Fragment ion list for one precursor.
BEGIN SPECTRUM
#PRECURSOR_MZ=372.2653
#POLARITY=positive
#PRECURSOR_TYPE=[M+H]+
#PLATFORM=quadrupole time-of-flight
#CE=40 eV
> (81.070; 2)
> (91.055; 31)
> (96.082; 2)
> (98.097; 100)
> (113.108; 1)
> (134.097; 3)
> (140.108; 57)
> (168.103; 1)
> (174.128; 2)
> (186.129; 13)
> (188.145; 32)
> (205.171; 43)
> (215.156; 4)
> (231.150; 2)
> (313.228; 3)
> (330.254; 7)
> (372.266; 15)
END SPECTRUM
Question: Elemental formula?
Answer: C22H33N3O2
Question: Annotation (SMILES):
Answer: CC(=O)NC1(C(=O)NCC2CCCN(Cc3ccccc3)C2)CCCCC1
